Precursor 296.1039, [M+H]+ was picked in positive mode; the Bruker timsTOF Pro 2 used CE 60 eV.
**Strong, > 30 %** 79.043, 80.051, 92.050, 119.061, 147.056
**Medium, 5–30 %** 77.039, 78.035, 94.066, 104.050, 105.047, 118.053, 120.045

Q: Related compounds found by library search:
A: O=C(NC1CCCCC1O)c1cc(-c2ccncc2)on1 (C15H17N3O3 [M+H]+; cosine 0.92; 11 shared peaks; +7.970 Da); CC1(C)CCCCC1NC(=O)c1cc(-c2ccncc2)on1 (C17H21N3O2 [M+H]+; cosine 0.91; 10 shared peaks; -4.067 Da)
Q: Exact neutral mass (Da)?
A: 295.0957
Q: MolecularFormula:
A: C16H13N3O3
Q: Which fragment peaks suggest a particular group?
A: 77.039 = phenyl
Q: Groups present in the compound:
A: amide, phenol, benzene ring, pyridine
Q: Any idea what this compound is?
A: N-(2-hydroxy-6-methylphenyl)-5-(pyridin-4-yl)-1,2-oxazole-3-carboxamide
Q: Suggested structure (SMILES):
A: Cc1cccc(O)c1NC(=O)c1cc(-c2ccncc2)on1
